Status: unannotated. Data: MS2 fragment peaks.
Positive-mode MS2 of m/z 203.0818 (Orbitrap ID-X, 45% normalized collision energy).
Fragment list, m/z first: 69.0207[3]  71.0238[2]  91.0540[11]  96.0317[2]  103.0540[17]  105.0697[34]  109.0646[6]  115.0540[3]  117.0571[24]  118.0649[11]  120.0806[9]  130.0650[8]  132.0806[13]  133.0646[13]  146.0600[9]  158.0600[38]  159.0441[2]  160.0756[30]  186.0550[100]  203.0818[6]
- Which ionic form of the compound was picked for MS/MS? [M+H]+
- Mass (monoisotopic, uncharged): 202.0742
- Formula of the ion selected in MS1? C11H11N2O2+
- Neutral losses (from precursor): H3N (ammonia) to 186.0550
- Determine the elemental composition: C11H10N2O2
- Annotation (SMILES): Cc1cccc(Oc2cnc(=O)[nH]c2)c1
- So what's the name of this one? Tolimidone
